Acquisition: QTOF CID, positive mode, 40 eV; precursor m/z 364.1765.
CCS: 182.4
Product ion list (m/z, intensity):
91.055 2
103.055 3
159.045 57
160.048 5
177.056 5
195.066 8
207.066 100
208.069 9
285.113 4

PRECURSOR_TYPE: [M+H]+
So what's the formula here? C19H25NO6
Precursor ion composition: C19H26NO6+
Structure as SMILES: CCONC(=O)CCC(C)=CCc1c(O)c2c(c(C)c1OC)COC2=O
